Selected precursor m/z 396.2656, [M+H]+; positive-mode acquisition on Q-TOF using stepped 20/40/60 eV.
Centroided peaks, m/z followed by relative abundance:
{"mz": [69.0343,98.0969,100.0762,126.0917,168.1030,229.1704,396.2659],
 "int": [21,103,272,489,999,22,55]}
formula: C24H33N3O2
smiles: C1(=O)CCCCN1C(C)CC(=O)N1CCC(c2c[nH]c3c(CC)cccc23)CC1
